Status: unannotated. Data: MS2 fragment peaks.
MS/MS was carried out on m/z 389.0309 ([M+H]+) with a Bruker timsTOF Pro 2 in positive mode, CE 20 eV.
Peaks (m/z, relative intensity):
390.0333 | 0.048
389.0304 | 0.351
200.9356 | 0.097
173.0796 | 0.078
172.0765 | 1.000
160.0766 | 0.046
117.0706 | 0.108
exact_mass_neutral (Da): 388.0223
What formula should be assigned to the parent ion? C18H15BrFN2O2+
Q: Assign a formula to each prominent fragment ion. 200.9356 C7H3BrFO+
What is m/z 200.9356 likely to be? C7H3BrFO+
Q: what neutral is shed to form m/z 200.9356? C11H12N2O
Provide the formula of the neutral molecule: C18H14BrFN2O2
Sum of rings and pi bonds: 12
Please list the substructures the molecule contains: amide, benzene ring, aryl fluoride, aryl bromide
Structure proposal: c1cc(C)ccc1-c1cnc(CNC(=O)c2cc(F)ccc2Br)o1
Exam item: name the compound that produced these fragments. 2-bromo-5-fluoro-N-{[5-(4-methylphenyl)-1,3-oxazol-2-yl]methyl}benzamide
